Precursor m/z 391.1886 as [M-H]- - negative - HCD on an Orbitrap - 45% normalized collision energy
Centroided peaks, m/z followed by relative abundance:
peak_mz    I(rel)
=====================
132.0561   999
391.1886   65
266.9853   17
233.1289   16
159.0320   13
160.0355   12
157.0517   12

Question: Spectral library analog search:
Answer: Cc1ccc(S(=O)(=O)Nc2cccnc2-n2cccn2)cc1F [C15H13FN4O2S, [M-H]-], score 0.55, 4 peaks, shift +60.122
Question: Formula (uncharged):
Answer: C21H24N6O2
Question: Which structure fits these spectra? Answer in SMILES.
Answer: c1cc(C(=O)N2CCN(CC)CC2)ccc1NC(=O)c1nc(C)nc2[nH]ccc12
